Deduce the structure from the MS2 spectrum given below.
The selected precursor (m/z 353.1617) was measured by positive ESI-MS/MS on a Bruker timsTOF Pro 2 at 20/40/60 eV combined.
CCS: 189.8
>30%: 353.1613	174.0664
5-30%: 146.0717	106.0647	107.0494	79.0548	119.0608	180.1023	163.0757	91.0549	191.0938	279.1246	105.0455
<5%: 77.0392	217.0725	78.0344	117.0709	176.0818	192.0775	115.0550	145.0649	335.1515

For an [M+H]+ ion, the uncharged species has mass 353.1617 - 1.0073 = 352.1544 Da.
Formula: C19H20N4O3, +2.5 ppm, RDBE 12 (one of 55 candidates at 10 ppm).
Diagnostic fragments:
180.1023 C10H14NO2+, loss of C9H7N3O
174.0664 C9H8N3O+, loss of C10H13NO2
146.0717 C8H8N3+, loss of C11H13NO3
106.0647 C7H8N+, loss of C12H13N3O3
79.0548 C6H7+, loss of C13H14N4O3
For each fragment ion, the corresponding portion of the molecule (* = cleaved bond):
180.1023 *NC(c1ccccc1)C(C)C(=O)O
174.0664 *C(=O)c1cnc2cc(C)nn2c1C
146.0717 *c1cnc2cc(C)nn2c1C
106.0647 *NC(*)c1ccccc1
This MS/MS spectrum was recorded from Cc1cc2ncc(C(=O)NC(c3ccccc3)C(C)C(=O)O)c(C)n2n1, which has the formula C19H20N4O3.
Stereo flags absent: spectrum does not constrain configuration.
